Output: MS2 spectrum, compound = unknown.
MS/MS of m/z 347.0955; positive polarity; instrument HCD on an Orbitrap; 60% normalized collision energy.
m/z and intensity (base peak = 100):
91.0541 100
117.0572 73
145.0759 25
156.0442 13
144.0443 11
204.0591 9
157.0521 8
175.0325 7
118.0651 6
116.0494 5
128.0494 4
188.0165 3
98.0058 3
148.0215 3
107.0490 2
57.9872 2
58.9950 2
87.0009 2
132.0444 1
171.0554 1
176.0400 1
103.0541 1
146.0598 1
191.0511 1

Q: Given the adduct [M+H]+, what is the neutral mass? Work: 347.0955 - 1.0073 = 346.0882 Da.
Of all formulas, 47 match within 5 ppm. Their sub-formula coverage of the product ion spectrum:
C9H12F2N10OS -0.6 ppm, 100%
C11H10N10O4 -1.2 ppm, 97%
C19H14N4OS -1.8 ppm, 100%
C13H13F3N4O4 -1.9 ppm, 97%
C11H16ClFN8S -2.6 ppm, 99%
Equal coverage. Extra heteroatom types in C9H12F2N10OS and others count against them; C19H14N4OS stands (-1.8 ppm, RDBE 15).
Main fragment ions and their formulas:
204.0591 C10H10N3S+, loss of C9H5NO
175.0325 C9H7N2S+, loss of C10H8N2O
157.0521 C10H7NO+, loss of C9H8N3S
156.0442 C10H6NO+, loss of C9H9N3S
144.0443 C9H6NO+, loss of C10H9N3S
117.0572 C8H7N+, loss of C11H8N3OS
91.0541 C7H7+, loss of C12H8N4OS; benzyl/tropylium
Interpreted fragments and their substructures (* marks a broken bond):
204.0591 *CSc1nnc(Cc2ccccc2)n1*
157.0521 *CC(=N*)c1cc2ccccc2o1
156.0442 *CC(=N*)c1cc2ccccc2o1
144.0443 *N=C(*)c1cc2ccccc2o1
ID: c1ccc(Cc2nnc3n2N=C(c2cc4ccccc4o2)CS3)cc1  FORMULA: C19H14N4OS
